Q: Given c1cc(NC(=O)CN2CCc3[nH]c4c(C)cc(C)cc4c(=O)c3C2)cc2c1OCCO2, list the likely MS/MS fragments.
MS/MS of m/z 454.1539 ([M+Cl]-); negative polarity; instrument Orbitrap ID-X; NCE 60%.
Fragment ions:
<peaks>
149.0114 | 69
177.0661 | 98 "C9H9N2O2-"
179.0452 | 661
186.0911 | 186
198.0914 | 581
207.0763 | 999
239.1180 | 188 "C15H15N2O-"
241.1334 | 428
</peaks>
